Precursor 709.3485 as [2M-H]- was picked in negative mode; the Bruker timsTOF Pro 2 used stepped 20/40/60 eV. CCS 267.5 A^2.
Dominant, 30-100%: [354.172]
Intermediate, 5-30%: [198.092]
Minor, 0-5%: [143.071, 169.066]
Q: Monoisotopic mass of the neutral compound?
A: 355.1784
Q: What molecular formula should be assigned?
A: C21H25NO4
Q: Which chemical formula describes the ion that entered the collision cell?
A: C42H49N2O8-
Q: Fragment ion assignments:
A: 354.172 C21H24NO4-, 198.092 C13H12NO-
Q: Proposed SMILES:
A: O=C(O)C(CNCc1cccc(Oc2ccccc2)c1)C1CCOCC1
